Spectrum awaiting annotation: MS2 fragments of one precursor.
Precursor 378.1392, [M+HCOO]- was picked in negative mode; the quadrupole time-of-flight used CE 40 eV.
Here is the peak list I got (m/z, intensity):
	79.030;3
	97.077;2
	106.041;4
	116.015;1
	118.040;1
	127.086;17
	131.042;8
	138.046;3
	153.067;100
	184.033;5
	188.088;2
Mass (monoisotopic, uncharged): 333.1413. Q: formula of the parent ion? C14H19F3N5O4-. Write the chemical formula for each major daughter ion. 153.067 C7H9N2O2-, 131.042 C5H5F2N2-, 127.086 C6H11N2O-. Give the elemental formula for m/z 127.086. C6H11N2O-. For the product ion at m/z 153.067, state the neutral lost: C7H10F3N3O2. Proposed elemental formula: C13H18F3N5O2. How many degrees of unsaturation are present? 6. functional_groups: lactam, urea, pyrazole, trifluoromethyl. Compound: 1-(2-oxoazepan-3-yl)-3-[2,2,2-trifluoro-1-(1-methyl-1H-pyrazol-4-yl)ethyl]urea. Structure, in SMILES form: Cn1cc(C(NC(=O)NC2CCCCNC2=O)C(F)(F)F)cn1.
